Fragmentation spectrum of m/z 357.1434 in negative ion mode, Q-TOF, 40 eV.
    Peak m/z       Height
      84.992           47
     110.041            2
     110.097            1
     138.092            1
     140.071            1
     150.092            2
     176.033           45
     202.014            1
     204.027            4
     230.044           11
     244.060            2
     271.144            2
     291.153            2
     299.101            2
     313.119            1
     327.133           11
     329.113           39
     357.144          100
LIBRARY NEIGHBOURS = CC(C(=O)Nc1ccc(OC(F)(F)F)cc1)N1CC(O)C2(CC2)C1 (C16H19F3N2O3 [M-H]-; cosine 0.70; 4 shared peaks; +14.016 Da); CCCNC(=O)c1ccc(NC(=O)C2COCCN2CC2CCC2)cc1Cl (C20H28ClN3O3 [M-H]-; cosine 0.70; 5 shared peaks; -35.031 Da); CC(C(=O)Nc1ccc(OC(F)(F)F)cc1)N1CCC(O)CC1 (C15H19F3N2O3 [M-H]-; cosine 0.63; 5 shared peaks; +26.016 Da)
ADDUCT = [M-H]-
CANDIDATE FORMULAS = C17H21F3N2O3 (+0.7 ppm), C19H25ClF2O2 (-1.2 ppm), C22H27ClS (-4.3 ppm); 72 CHNOPSFCl formulas within 10 ppm
FORMULA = C17H21F3N2O3
FRAGMENTS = 329.113 C15H16F3N2O3-; 327.133 C16H18F3N2O2-; 230.044 C10H7F3NO2-; 176.033 C7H5F3NO-; 84.992 CF3O-
SMILES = O=C(Nc1cccc(OC(F)(F)F)c1)C1COCCN1CC1CCC1
